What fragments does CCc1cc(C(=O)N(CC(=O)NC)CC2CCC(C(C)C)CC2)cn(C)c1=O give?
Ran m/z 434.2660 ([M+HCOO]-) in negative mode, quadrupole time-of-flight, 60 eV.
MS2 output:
{331.257 0.038, 331.243 0.249, 274.215 0.091, 261.198 0.039 = C16H25N2O-, 251.184 0.044, 192.090 1.000 = C10H12N2O2-, 177.069 0.041, 150.092 0.052 = C9H12NO-, 135.069 0.043 = C8H9NO-, 135.067 0.101, 113.037 0.173 = C4H5N2O2-, 112.028 0.708 = C4H4N2O2-}
